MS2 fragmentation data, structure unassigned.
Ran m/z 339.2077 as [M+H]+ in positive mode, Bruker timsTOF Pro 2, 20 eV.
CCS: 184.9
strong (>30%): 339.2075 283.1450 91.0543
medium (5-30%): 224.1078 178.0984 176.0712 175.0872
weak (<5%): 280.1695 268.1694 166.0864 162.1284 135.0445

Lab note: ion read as [M+H]+, so M = 339.2077 - 1.0073 = 338.2004 Da.
Even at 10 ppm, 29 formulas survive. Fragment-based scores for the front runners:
C14H26N8S +0.9 ppm, 63%
C21H26N2O2 +2.9 ppm, 89%
C16H27ClN6 +5.5 ppm, 85%
Fragment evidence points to C21H26N2O2; deviation +2.9 ppm, 10 rings plus double bonds.
Top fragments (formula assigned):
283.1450 C17H19N2O2+, loss of C4H8
280.1695 C19H22NO+, loss of C2H5NO
224.1078 C15H14NO+, loss of C6H13NO
176.0712 C10H10NO2+, loss of C11H17N
175.0872 C10H11N2O+, loss of C11H16O
91.0543 C7H7+, loss of C14H20N2O2; benzyl/tropylium
We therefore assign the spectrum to CCC(C)N(Cc1ccccc1)C(=O)c1ccc(CNC(C)=O)cc1, a compound of formula C21H26N2O2.
